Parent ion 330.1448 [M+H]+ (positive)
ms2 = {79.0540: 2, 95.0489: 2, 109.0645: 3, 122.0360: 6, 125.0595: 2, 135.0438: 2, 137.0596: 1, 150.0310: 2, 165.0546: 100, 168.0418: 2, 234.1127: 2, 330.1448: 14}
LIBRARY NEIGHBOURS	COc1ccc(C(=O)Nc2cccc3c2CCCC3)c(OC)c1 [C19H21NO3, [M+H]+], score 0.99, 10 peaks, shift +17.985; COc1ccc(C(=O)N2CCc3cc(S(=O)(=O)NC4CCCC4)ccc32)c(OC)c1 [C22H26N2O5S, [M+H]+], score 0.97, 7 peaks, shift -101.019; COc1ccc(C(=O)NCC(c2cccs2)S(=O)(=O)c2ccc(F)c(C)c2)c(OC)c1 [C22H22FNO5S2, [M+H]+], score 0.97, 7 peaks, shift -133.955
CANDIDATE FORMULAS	C17H19N3O4 (-0.1 ppm), C9H23N5O6S (+1.9 ppm), C10H19N9O2S (-2.2 ppm), C18H15N7 (-4.2 ppm), C13H26F2NO2PS (-4.5 ppm); 23 CHNOPSFCl formulas within 5 ppm
FORMULA	C17H19N3O4
SMILES	COc1ccc(C(=O)N2CCC(Oc3ncccn3)C2)c(OC)c1
INSTRUMENT	Orbitrap ID-X
COLLISION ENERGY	stepped or merged NCE 15/20/30/60
